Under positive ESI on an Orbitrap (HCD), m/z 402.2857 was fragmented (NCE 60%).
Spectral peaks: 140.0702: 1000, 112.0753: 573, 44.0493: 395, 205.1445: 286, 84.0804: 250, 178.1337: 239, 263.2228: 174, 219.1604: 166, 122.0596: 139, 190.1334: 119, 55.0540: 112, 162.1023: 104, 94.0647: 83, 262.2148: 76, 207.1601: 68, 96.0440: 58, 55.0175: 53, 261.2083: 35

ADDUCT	[M+H]+
FORMULA	C22H35N5O2
SMILES	Cc1cc(CN(CC(C)C)C(=O)C2CCN(C)C(=O)C2)nc(N2CCCCC2)n1
